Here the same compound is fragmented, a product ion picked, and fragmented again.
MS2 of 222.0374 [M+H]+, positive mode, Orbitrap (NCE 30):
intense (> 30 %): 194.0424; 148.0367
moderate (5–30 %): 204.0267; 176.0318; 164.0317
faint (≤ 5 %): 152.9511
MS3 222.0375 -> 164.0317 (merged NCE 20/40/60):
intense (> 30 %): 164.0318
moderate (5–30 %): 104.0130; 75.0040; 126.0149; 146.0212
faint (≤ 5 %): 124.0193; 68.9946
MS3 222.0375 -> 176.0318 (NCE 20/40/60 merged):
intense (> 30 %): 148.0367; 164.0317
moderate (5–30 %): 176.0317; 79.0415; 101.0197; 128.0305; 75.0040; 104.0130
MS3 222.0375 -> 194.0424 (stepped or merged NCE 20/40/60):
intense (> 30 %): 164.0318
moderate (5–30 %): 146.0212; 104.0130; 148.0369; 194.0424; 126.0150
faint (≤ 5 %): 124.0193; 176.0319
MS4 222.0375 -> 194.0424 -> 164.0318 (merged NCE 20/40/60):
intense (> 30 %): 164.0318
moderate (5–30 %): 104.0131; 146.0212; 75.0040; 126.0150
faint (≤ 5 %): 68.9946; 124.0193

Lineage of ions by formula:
C8H7F3NO3+ -(C2H2O2)-> C6H5F3NO+
C8H7F3NO3+ -(CH2O2)-> C7H5F3NO+
C8H7F3NO3+ -(CO)-> C7H7F3NO2+ -(CH2O)-> C6H5F3NO+
{"formula": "C8H6F3NO3", "smiles": "O=C(O)Cn1cc(C(F)(F)F)ccc1=O"}
